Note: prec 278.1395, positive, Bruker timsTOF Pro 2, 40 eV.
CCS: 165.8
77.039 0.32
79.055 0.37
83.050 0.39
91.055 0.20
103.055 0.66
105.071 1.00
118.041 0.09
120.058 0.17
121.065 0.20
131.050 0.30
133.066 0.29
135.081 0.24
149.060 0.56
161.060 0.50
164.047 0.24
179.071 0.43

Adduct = [M+H]+
Candidate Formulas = C15H19NO4 (+2.9 ppm), C13H16FN5O (-6.0 ppm), C8H16FN7O3 (+8.5 ppm); 16 CHNOPSFCl formulas within 10 ppm
Formula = C15H19NO4
Fragments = 179.071 C10H11O3+; 161.060 C10H9O2+; 149.060 C9H9O2+; 105.071 C8H9+; 103.055 C8H7+; 83.050 C5H7O+; 79.055 C6H7+; 77.039 C6H5+
Smiles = COc1cc(C(=O)O)ccc1CCNC(=O)C1(C)CC1
